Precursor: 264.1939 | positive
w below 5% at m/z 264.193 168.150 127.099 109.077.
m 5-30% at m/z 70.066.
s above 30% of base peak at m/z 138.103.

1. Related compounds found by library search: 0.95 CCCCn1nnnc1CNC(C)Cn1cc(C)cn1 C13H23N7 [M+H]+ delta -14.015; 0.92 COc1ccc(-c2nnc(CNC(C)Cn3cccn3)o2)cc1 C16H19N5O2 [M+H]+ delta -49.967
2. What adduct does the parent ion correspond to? [M+H]+
3. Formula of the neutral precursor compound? C12H21N7
4. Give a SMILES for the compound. CCCCn1nnnc1CNC(C)Cn1cccn1
5. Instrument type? Bruker timsTOF Pro 2
6. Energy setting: 20 eV
7. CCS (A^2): 163.1
